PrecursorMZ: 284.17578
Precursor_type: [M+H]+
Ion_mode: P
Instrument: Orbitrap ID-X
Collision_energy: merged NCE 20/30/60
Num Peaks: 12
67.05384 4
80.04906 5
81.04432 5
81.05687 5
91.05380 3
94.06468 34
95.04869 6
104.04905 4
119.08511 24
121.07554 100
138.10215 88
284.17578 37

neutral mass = 283.1685
precursor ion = C17H22N3O+
fragments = 138.10215 C7H12N3+, 121.07554 C7H9N2+, 119.08511 C9H11+, 95.04869 C6H7O+, 94.06468 C6H8N+, 81.05687 C5H7N+, 81.04432 C4H5N2+, 80.04906 C5H6N+
diagnostic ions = 91.05380 = benzyl/tropylium
formula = C17H21N3O
rdbe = 9
groups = amide; benzene ring; pyrazole
smiles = CCc1cccc(CC(=O)NC2CCc3[nH]ncc3C2)c1
